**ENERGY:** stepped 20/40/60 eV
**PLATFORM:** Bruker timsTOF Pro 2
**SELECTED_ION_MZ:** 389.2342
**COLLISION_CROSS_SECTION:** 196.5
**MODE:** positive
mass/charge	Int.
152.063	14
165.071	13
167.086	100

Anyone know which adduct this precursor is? [M+H]+. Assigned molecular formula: C24H28N4O. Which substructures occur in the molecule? tertiary amine, benzene ring, piperazine. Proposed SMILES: c1ccc(C(c2ccccc2)N2CCN(Cc3nnc(C4CCC4)o3)CC2)cc1.
